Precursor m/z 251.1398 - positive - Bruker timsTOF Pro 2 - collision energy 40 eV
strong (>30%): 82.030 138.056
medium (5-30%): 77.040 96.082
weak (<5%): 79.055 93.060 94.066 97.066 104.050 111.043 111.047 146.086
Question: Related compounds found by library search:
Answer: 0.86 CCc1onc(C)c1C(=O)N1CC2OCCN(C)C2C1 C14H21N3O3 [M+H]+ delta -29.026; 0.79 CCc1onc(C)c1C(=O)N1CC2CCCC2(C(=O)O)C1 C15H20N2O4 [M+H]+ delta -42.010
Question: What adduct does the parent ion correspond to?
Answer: [M+H]+
Question: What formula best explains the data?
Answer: C13H18N2O3
Question: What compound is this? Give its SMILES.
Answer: C12(CC1)CN(C(=O)c1c(C)noc1CC)CC2O
